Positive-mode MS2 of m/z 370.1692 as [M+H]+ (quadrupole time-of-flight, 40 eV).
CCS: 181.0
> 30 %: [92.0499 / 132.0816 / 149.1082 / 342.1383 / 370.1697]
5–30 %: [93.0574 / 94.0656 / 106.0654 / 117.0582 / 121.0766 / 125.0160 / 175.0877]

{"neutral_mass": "369.1608", "precursor_ion": "C21H25ClN3O+", "fragments": "342.1383 C19H21ClN3O+; 132.0816 C9H10N+; 92.0499 C6H6N+", "neutral_losses": "C2H4 (ethylene) to 342.1383", "diagnostic_ions": "125.0160 = chlorobenzyl", "formula": "C21H24ClN3O", "rdbe": "11", "groups": "urea; benzene ring; pyridine; aryl chloride", "smiles": "O=C(NCC1(c2ccc(Cl)cc2)CCC1)N(Cc1cccnc1)C1CC1"}
